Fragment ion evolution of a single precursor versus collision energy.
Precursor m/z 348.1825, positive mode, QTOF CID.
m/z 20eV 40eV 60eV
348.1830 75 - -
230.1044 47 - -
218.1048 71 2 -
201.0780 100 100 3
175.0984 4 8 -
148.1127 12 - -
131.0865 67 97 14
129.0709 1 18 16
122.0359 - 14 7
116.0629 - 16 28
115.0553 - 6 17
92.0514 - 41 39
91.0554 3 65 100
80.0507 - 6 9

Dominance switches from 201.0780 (C10H9N4O+) to 91.0554 (C7H7+) across the collision energy range.
Question: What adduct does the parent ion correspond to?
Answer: [M+H]+
Question: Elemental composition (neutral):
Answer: C20H21N5O
Question: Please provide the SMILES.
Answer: O=C(NCC1CC1c1ccccc1)Nc1ccn(Cc2ccncc2)n1
Question: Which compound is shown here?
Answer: 3-[(2-phenylcyclopropyl)methyl]-1-{1-[(pyridin-4-yl)methyl]-1H-pyrazol-3-yl}urea
